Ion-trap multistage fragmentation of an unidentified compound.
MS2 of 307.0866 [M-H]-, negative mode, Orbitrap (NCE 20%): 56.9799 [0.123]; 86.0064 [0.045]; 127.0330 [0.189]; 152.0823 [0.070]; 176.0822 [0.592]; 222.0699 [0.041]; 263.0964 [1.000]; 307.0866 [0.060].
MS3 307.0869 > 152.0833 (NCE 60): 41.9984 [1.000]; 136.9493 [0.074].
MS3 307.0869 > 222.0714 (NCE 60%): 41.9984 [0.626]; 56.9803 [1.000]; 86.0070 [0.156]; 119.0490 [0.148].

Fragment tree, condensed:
C13H15N4O3S- -(C6H5NO2S)-> C7H10N3O-
{"formula": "C13H16N4O3S", "smiles": "Cc1nn(C)c(C)c1C(=O)NCCc1nc(C(=O)O)cs1"}
